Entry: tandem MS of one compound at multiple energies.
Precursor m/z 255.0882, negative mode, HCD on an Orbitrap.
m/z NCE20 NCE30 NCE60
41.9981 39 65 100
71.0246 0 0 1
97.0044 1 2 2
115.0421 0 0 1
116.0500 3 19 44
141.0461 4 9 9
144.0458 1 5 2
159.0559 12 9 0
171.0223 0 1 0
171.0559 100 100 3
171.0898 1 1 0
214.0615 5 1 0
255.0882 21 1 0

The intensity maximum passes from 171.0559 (C10H7N2O-) at low energy to 41.9981 (CNO-) at high energy.
Q: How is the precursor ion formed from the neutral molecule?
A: [M-H]-
Q: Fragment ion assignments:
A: 171.0559 C10H7N2O-; 159.0559 C9H7N2O-; 116.0500 C8H6N-; 41.9981 CNO-
Q: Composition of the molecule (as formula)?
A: C13H12N4O2
Q: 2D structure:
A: c1cccc2cc(C(=O)NCc3nc(C)no3)[nH]c12
